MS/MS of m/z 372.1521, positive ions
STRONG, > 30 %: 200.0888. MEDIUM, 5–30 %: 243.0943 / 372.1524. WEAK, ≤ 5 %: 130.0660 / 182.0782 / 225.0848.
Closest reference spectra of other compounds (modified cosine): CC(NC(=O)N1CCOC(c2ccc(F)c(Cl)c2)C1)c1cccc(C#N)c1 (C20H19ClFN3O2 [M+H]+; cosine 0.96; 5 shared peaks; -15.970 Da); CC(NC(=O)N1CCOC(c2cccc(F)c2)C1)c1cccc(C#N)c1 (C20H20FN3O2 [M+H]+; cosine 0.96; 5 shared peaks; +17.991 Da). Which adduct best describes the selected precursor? [M+H]+. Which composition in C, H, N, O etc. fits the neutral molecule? C20H19F2N3O2. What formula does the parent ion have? C20H20F2N3O2+. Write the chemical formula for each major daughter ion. 243.0943 C11H13F2N2O2+, 200.0888 C10H12F2NO+, 182.0782 C10H10F2N+. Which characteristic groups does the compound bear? nitrile, urea, benzene ring, morpholine, aryl fluoride. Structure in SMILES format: c1cc(F)c(F)cc1C1CN(C(=O)NC(C)c2cccc(C#N)c2)CCO1. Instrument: Bruker timsTOF Pro 2. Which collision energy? 20 eV. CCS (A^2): 191.8.
